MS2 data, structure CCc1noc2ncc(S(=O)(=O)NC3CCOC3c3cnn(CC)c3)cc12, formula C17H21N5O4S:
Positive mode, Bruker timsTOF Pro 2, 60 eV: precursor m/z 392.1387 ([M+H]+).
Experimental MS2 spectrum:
mass/charge;Relative
69.045;37
80.049;25
81.045;47
84.045;65
91.029;39
92.013;48
95.024;41
95.061;28
97.040;43
97.076;51
107.061;40
109.077;57
119.024;77
123.056;62
123.092;31
125.071;100
133.076;29
135.019;24
147.055;49
150.103;41
